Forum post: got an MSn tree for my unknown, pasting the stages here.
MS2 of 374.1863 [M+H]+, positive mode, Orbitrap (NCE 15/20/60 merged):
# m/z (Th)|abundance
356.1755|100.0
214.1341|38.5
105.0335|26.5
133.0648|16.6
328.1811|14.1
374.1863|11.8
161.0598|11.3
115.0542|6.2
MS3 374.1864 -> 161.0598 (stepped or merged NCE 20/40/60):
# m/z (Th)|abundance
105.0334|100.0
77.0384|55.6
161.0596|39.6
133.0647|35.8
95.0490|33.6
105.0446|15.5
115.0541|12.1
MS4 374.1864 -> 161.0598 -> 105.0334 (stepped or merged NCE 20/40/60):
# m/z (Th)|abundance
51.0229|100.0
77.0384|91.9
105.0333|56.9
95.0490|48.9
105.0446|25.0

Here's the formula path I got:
C23H24N3O2+ -(C13H15N3)-> C10H9O2+ -(C3H4O)-> C7H5O+
Q: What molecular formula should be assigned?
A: C23H23N3O2
Q: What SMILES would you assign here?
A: O=C(CCC(=O)c1ccccc1)Nc1ccccc1-c1cn2c(n1)CCCC2
